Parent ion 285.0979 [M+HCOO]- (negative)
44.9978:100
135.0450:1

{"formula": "C12H16O5", "precursor_ion": "C13H17O7-", "np_class": "Terpenoids / Meroterpenoids", "smiles": "OC1C(C2OC2C(C)(C)O)=CC(=O)C2(C)OC12", "name": "Acremine I", "reported_from": "Acremonium byssoides", "instrument": "Orbitrap ID-X", "collision_energy": "60% (normalized)"}
